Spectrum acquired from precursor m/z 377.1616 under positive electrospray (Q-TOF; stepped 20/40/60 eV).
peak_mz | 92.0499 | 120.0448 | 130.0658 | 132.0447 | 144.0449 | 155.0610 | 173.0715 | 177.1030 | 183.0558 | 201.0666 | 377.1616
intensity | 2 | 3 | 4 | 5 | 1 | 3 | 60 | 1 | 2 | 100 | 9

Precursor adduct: [M+H]+
Computed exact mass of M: 376.1535
Formulas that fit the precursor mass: C17H29Cl2F3O (-1.1 ppm), C21H20N4O3 (+2.1 ppm), C19H22F2N4S (+2.7 ppm); 104 CHNOPSFCl formulas within 10 ppm
What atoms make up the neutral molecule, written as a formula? C21H20N4O3
So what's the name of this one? N-[3-(3-cyanopropoxy)phenyl]-3-(4-oxo-3,4-dihydroquinazolin-2-yl)propanamide
What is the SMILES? c1cc(NC(=O)CCc2nc3ccccc3c(=O)[nH]2)cc(OCCCC#N)c1
